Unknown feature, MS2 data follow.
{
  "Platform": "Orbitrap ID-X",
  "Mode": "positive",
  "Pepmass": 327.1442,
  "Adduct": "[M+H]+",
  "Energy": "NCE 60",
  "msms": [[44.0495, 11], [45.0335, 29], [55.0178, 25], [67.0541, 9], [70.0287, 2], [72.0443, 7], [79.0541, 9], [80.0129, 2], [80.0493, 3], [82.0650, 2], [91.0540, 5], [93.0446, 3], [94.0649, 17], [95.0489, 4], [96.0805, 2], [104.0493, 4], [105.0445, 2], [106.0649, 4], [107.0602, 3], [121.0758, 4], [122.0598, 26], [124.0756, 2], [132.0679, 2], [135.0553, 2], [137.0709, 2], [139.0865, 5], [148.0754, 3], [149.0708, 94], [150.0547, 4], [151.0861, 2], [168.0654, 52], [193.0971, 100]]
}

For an [M+H]+ ion, the uncharged species has mass 327.1442 - 1.0073 = 326.1369 Da.
Exam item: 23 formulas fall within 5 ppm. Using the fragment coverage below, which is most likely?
C11H19N8O2P +0.2 ppm, 88%
C12H19ClN8O -0.3 ppm, 87%
C10H15FN10O2 +1.8 ppm, 88%
C17H18N4O3 -3.0 ppm, 100%
C15H17F3N4O +4.5 ppm, 65%
Selected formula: C17H18N4O3 (error -3.0 ppm, RDBE 11).
Breaking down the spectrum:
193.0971 C10H13N2O2+, loss of C7H6N2O
149.0708 C8H9N2O+, loss of C9H10N2O2
122.0598 C7H8NO+, loss of C10H11N3O2
94.0649 C6H8N+, loss of C11H11N3O3
72.0443 C3H6NO+, loss of C14H13N3O2
55.0178 C3H3O+, loss of C14H16N4O2
44.0495 C2H6N+, loss of C15H13N3O3
Bond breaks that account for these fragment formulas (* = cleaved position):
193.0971 *CCNC(=O)c1noc2c1CCCC2
149.0708 *Cn1cc(-c2ccoc2)cn1
122.0598 *c1noc2c1CCCC2
72.0443 *CCNC(*)=O
With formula C17H18N4O3, the structure that explains the spectrum is O=C(NCCn1cc(-c2ccoc2)cn1)c1noc2c1CCCC2.
